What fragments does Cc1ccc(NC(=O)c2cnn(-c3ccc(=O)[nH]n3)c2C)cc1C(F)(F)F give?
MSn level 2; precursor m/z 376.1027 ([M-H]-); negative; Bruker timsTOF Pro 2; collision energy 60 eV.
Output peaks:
82.0294; 10
93.0341; 3
104.0385; 3
105.0457; 10
110.0354; 48
117.0472; 4
132.0322; 5
132.0567; 3
134.0348; 10
134.0407; 4 <C8H5FN->
145.0381; 3
145.0419; 7
148.0500; 3
174.0536; 100 <C8H7F3N->
175.0390; 3
198.0526; 3
